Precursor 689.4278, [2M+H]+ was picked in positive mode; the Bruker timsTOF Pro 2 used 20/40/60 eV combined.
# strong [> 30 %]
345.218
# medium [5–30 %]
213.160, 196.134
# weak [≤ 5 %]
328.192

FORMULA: C20H28N2O3
FRAGMENTS: 345.218 C20H29N2O3+, 213.160 C11H21N2O2+, 196.134 C11H18NO2+
SMILES: Cc1cccc(CC(=O)N2CCC(CC3OCCC3C(N)=O)CC2)c1
NAME: (2R,3R)-2-({1-[2-(3-methylphenyl)acetyl]piperidin-4-yl}methyl)oxolane-3-carboxamide
